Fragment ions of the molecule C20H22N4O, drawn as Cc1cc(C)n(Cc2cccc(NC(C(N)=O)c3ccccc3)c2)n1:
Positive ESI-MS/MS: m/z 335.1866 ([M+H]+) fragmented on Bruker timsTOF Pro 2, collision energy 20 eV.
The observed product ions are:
S >30%: 194.0970 [C14H12N+]	195.1046 [C14H13N+]	239.1185 [C15H15N2O+]	290.1657 [C19H20N3+]	335.1869 [C20H23N4O+]
M 5-30%: 202.1338 [C12H16N3+]
W <5%: 106.0651 [C7H8N+]	134.0608 [C8H8NO+]	222.0925 [C15H12NO+]	318.1601 [C20H20N3O+]
